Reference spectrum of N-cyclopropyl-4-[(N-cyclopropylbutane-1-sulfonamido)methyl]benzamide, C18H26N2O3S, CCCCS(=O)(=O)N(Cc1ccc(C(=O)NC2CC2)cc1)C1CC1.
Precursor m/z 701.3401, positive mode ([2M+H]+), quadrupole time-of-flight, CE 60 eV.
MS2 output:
[172.076,100%] "C11H10NO+"
[294.117,68%] "C15H20NO3S+"
[144.045,14%] "C9H6NO+"
[116.050,7%] "C8H6N+"
[146.096,3%] "C10H12N+"
